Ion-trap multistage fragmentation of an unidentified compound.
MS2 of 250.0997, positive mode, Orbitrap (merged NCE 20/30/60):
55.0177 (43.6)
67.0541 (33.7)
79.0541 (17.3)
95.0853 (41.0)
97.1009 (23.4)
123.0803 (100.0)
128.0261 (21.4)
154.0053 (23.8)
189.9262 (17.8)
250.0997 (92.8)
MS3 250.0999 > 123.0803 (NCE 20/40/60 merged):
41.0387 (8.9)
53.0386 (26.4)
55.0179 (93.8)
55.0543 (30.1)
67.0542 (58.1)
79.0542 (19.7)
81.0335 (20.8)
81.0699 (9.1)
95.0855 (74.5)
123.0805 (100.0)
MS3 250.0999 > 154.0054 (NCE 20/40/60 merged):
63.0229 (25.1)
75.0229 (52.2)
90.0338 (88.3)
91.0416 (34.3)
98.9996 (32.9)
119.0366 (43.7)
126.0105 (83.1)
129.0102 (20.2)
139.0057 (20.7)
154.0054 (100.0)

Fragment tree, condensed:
C14H17ClNO+ -(C6H6ClN)-> C8H11O+
C14H17ClNO+ -(C7H12)-> C7H5ClNO+
Ionized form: [M+H]+. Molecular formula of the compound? C14H16ClNO. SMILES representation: O=C(Nc1cccc(Cl)c1)C1C2CCCCC21.
